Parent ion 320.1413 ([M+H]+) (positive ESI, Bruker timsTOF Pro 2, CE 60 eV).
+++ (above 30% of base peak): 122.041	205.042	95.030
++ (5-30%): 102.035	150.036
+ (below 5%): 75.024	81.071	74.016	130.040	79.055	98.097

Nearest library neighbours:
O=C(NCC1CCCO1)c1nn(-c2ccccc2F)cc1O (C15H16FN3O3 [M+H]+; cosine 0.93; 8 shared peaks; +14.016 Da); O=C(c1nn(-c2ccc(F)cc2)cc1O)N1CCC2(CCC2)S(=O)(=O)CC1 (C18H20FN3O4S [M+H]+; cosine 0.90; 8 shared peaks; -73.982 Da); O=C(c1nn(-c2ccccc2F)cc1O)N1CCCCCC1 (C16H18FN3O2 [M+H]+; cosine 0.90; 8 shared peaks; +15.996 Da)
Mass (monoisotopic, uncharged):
319.1332
Which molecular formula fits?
C16H18FN3O3
Substructures:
amide, benzene ring, pyrazole, aryl fluoride
Compound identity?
1-(2-fluorophenyl)-4-hydroxy-N-[(2-methyloxolan-2-yl)methyl]-1H-pyrazole-3-carboxamide
Propose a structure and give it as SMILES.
CC1(CNC(=O)c2nn(-c3ccccc3F)cc2O)CCCO1
